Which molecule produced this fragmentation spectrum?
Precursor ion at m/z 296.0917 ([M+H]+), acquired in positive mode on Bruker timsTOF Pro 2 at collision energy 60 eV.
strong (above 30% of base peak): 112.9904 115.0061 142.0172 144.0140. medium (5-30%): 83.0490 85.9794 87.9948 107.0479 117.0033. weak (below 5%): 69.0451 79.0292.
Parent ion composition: C12H15ClN5O2+
Dominant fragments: 142.0172 C5H5ClN3+, 115.0061 C4H4ClN2+, 112.9904 C4H2ClN2+, 83.0490 C5H7O+, 79.0292 C4H3N2+
What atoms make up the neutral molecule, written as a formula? C12H14ClN5O2
Compound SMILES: Cc1noc(C2OCCC2CNc2ncc(Cl)cn2)n1
Name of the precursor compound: 5-chloro-N-{[(2S,3S)-2-(3-methyl-1,2,4-oxadiazol-5-yl)oxolan-3-yl]methyl}pyrimidin-2-amine
